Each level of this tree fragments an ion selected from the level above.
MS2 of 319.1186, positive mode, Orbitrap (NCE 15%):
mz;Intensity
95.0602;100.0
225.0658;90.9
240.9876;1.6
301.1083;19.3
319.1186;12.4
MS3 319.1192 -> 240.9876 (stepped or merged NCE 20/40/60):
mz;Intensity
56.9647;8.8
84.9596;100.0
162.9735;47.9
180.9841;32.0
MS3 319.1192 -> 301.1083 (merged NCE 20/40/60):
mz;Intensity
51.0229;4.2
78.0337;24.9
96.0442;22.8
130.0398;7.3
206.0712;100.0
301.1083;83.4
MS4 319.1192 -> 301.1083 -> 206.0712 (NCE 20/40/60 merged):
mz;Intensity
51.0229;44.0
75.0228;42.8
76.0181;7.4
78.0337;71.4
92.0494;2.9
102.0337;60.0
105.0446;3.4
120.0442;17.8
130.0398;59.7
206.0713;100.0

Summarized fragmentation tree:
C18H15N4O2+ -(H2O)-> C18H13N4O+ -(C5H5NO)-> C13H8N3+
ADDUCT: [M+H]+
FORMULA: C18H14N4O2
SMILES: c1cccnc1NC(=O)c1ccccc1NC(=O)c1cccnc1
NAME: N-{2-[(2-pyridinylamino)carbonyl]phenyl}nicotinamide
